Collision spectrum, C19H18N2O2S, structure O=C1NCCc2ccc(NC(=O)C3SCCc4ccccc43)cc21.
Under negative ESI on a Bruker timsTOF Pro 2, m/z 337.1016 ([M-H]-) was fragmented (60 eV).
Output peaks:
77.038 4 C6H5-
115.055 100 C9H7-
131.060 8 C8H7N2-
132.044 19 C8H6NO-
147.028 7 C9H7S-
149.043 36 C9H9S-
161.072 29 C9H9N2O-
187.050 8 C10H7N2O2-
Collision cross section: 187.1
